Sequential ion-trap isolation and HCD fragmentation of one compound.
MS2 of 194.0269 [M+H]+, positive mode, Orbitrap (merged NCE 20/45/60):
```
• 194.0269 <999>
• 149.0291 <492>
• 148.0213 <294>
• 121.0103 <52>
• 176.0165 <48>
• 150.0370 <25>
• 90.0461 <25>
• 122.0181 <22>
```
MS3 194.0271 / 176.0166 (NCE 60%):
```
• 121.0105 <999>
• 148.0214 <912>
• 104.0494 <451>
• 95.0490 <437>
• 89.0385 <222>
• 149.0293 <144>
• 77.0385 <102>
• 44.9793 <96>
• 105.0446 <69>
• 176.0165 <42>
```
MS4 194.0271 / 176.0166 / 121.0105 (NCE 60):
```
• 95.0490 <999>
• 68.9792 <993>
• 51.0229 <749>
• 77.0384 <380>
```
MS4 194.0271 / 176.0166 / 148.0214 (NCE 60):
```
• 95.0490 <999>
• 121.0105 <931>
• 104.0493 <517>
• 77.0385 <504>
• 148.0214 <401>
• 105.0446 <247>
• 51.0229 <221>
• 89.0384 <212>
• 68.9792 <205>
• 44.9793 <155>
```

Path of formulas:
C9H8NO2S+, minus H2O gives C9H6NOS+, minus C2HNO gives C7H5S+
C9H8NO2S+, minus H2O gives C9H6NOS+, minus CO gives C8H6NS+
FORMULA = C9H7NO2S
SMILES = O=C(O)Cc1ccc2ncsc2c1
